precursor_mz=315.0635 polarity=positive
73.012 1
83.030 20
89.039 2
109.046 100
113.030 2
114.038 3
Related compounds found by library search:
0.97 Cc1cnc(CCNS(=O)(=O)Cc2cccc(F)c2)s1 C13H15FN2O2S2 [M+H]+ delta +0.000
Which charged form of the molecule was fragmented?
[M+H]+
Possible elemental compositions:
C10H12Cl2N8 (+0.1 ppm), C13H15FN2O2S2 (+1.0 ppm), C11H7ClN10 (+5.9 ppm); 82 CHNOPSFCl formulas within 10 ppm
Which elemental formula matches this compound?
C13H15FN2O2S2
Main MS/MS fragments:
109.046 C7H6F+
SMILES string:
Cc1cnc(CCNS(=O)(=O)Cc2ccccc2F)s1
Exam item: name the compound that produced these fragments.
1-(2-fluorophenyl)-N-[2-(5-methyl-1,3-thiazol-2-yl)ethyl]methanesulfonamide
Which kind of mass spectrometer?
Bruker timsTOF Pro 2
Collision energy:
60 eV
CCS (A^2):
165.7
